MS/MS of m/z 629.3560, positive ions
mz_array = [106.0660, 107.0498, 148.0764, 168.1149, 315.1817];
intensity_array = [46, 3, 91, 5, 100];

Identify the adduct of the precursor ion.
[2M+H]+
What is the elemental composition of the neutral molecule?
C17H22N4O2
Give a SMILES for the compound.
CC(=O)Nc1ccc(CNc2nnc(C3CCCCC3)o2)cc1
Library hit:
N-(4-{[(5-cyclohexyl-1,3,4-oxadiazol-2-yl)amino]methyl}phenyl)acetamide
Instrument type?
Bruker timsTOF Pro 2
Collision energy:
stepped 20/40/60 eV
Collision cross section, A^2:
250.8
